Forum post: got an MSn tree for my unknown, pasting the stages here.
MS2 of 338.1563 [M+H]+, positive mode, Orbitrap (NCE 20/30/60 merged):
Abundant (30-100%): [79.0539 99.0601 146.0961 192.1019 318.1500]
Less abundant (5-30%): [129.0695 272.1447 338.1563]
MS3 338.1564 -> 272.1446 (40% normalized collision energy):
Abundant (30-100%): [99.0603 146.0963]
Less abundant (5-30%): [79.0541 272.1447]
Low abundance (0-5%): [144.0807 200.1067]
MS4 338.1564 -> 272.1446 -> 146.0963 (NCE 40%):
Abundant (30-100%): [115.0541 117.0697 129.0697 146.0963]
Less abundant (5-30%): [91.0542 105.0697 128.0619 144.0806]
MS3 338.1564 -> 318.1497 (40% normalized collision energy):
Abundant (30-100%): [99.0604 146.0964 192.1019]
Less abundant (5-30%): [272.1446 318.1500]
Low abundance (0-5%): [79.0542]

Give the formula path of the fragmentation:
C18H22F2NO3+ -(CH3FO2)-> C17H19FNO+ -(C7H7FO)-> C10H12N+
C18H22F2NO3+ -(FH)-> C18H21FNO3+
FORMULA: C18H21F2NO3
SMILES: O=C(C1CCC(F)(F)CC1)N1CCC(C(=O)O)(c2ccccc2)C1
NAME: 1-(4,4-difluorocyclohexanecarbonyl)-3-phenylpyrrolidine-3-carboxylic acid
